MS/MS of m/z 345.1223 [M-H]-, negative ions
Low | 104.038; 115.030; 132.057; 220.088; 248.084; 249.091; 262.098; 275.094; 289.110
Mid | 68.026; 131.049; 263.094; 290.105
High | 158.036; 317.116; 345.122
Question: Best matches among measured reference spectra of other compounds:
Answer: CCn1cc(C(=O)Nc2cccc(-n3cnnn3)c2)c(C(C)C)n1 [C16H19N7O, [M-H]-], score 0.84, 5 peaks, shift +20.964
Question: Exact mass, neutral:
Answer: 346.1291
Question: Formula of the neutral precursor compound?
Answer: C17H14N8O
Question: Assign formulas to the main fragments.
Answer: 263.094 C15H11N4O-, 262.098 C16H12N3O-, 68.026 C2H2N3-
Question: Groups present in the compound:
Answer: amide, benzene ring
Question: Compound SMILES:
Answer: c1(-n2cnnn2)cccc(NC(=O)c2ccc(Cn3cncn3)cc2)c1
Question: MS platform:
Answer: Bruker timsTOF Pro 2
Question: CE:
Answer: 20/40/60 eV combined
Question: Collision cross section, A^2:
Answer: 187.9
